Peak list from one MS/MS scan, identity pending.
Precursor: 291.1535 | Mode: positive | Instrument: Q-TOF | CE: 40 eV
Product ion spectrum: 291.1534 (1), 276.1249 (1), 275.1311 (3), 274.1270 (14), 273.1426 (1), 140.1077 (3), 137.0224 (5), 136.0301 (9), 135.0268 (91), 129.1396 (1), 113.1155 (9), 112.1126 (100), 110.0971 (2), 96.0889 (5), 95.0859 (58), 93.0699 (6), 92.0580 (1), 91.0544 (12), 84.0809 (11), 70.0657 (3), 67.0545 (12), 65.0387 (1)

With [M+H]+ as the ion type, we get M = 291.1535 - 1.0073 = 290.1462.
Exam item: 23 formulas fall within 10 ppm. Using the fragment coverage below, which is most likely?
C16H22N2OS +3.2 ppm, 90%
C9H19FN8S +8.6 ppm, 85%
C13H18N6O2 -10.0 ppm, 61%
Annotation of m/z 140.1077 as C8H14NO+ requires C16H22N2OS; C9H19FN8S cannot supply it.
The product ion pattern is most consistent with C16H22N2OS (mass error +3.2 ppm, RDBE 7).
Diagnostic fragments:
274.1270 C16H20NOS+, loss of ammonia (H3N)
135.0268 C8H7S+, loss of C8H16N2O
112.1126 C7H14N+, loss of C9H9NOS
95.0859 C7H11+, loss of C9H12N2OS
91.0544 C7H7+, loss of C9H16N2OS; benzyl/tropylium
Substructure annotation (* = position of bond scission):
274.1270 *C(C)C1CCCCN1C(=O)C1CSc2ccccc21
135.0268 *C1CSc2ccccc21
Our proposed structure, C1(C(C)N)CCCCN1C(=O)C1CSc2ccccc21, matches the formula C16H22N2OS.
Heads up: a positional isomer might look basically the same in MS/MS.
